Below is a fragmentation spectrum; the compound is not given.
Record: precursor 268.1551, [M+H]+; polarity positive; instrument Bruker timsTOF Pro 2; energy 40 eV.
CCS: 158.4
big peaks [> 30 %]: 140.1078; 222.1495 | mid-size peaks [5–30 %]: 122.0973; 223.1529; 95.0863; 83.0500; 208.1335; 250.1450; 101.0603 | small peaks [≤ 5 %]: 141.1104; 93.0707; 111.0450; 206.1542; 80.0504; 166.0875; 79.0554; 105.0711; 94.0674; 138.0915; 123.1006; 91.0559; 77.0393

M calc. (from [M+H]+): 268.1551 - 1.0073 = 267.1478 Da
Mass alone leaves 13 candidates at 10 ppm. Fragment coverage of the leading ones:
C14H21NO4 +2.9 ppm, 94%
C12H18FN5O -6.4 ppm, 89%
C8H22N5O3P +6.7 ppm, 80%
C7H18FN7O3 +8.6 ppm, 59%
Annotation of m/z 111.0450 as C6H7O2+ requires C14H21NO4; C12H18FN5O cannot supply it.
Preferred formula C14H21NO4 -- +2.9 ppm, RDBE 5, strongest fragment support.
Subformula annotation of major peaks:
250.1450 C14H20NO3+, loss of water (H2O)
222.1495 C13H20NO2+, loss of formic acid (or H2O + CO) (CH2O2)
208.1335 C12H18NO2+, loss of acetic acid (C2H4O2)
140.1078 C8H14NO+, loss of C6H8O3
122.0973 C8H12N+, loss of C6H10O4
101.0603 C5H9O2+, loss of C9H13NO2
95.0863 C7H11+, loss of C7H11NO4
93.0707 C7H9+, loss of C7H13NO4
83.0500 C5H7O+, loss of C9H15NO3
Fragments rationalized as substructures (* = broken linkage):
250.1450 *C(=O)CCCCC(=O)N1CC2C3CCC(O3)C2C1
222.1495 *CCCCC(=O)N1CC2C3CCC(O3)C2C1
208.1335 *CCCC(=O)N1CC2C3CCC(O3)C2C1
140.1078 *N1CC2C3CCC(O3)C2C1
Candidate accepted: O=C(O)CCCCC(=O)N1CC2C3CCC(O3)C2C1, C14H21NO4.
Alternative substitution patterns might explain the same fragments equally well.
